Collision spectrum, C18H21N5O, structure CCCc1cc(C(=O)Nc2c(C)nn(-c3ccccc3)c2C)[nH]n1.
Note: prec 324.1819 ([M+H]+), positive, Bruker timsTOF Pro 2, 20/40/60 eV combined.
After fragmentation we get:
strong (>30%): 324.1827 137.0715
medium (5-30%): 188.1190 171.0921 118.0654 108.0321 95.0607 77.0386
